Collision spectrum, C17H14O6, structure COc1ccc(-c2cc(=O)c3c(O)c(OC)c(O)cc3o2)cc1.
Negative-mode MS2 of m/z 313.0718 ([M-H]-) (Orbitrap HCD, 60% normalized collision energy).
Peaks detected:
65.0032 5
117.0344 24
135.0086 11
163.0035 45 C8H3O4-
164.9829 13
183.0448 13
211.0398 8
227.0348 14
255.0300 58 C14H7O5-
283.0250 100 C15H7O6-
